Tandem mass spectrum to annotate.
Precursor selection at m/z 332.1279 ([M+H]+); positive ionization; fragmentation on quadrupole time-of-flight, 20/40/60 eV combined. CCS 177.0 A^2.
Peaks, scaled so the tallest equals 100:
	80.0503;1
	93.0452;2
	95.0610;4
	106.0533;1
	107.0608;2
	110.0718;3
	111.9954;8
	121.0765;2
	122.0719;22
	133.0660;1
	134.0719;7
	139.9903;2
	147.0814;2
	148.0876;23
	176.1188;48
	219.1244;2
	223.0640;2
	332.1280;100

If [M+H]+ is correct, the neutral compound is 332.1279 - 1.0073 = 331.1206 Da.
Accurate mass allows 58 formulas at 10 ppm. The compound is C16H18ClN5O (+1.9 ppm, 10 rings plus double bonds).
Can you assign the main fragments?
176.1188 C10H14N3+, loss of C6H5ClN2O
148.0876 C8H10N3+, loss of C8H9ClN2O
134.0719 C7H8N3+, loss of C9H11ClN2O
122.0719 C6H8N3+, loss of C10H11ClN2O
111.9954 C5H3ClN+, loss of C11H16N4O
110.0718 C5H8N3+, loss of C11H11ClN2O
95.0610 C5H7N2+, loss of C11H12ClN3O
Substructure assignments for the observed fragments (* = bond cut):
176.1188 *C1CCCN(c2ccc(C)nn2)C1
111.9954 *c1ccc(Cl)cn1
110.0718 *N(*)c1ccc(C)nn1
95.0610 *c1ccc(C)nn1
The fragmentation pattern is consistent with Cc1ccc(N2CCCC(NC(=O)c3ccc(Cl)cn3)C2)nn1, formula C16H18ClN5O.
